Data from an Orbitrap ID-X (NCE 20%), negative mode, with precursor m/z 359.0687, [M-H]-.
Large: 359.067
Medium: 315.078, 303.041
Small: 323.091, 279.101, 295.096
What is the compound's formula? C19H17ClO5
Annotated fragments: 315.078 C18H16ClO3-, 303.041 C16H12ClO4-
What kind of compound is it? Depsides and depsidones
Anyone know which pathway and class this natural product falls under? Polyketides / Aromatic polyketides
Structural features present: lactone; phenol; benzene ring; aryl chloride
Exam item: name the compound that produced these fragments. 2-Chlorounguinol
Write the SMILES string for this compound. C(C)=C(C)c1cc(O)c(C)c2c1Oc1cc(O)c(Cl)c(C)c1C(=O)O2
